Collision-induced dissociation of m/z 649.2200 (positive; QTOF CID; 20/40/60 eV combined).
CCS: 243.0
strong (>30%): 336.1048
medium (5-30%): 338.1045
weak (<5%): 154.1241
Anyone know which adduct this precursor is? [2M+Na]+. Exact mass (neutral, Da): 313.1148. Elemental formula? C15H20FNO3S. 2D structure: O=C(NCCCS(=O)(=O)c1ccccc1F)C1CCCC1.
